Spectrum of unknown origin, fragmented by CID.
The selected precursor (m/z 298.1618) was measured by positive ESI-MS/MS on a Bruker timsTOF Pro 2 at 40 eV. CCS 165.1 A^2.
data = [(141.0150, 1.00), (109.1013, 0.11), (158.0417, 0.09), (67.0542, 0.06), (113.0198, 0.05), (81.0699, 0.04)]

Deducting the [M+H]+ adduct from the precursor gives 298.1618 - 1.0073 = 297.1545 Da.
Accurate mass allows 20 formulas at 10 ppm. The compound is C16H21F2NO2 (+1.6 ppm, 6 rings plus double bonds).
MS2 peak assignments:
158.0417 C7H6F2NO+, loss of C9H16O
141.0150 C7H3F2O+, loss of C9H19NO
113.0198 C6H3F2+, loss of C10H19NO2
109.1013 C8H13+, loss of C8H9F2NO2
67.0542 C5H7+, loss of C11H15F2NO2
Parts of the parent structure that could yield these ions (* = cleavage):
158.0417 *NC(=O)c1cc(F)ccc1F
141.0150 *C(=O)c1cc(F)ccc1F
113.0198 *c1cc(F)ccc1F
109.1013 *CCC1(C*)CCCC1
Taken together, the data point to Fc1ccc(F)c(C(=O)NCC2(CCOC)CCCC2)c1 (C16H21F2NO2).
